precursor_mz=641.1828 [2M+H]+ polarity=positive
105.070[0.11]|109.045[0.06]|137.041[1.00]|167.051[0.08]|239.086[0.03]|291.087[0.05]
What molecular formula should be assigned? C17H17FO3S. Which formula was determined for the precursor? C34H35F2O6S2+. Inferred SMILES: O=S(CCc1ccccc1)Cc1cc(F)cc2c1OCOC2. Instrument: Bruker timsTOF Pro 2. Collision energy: 60 eV. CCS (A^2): 239.2.
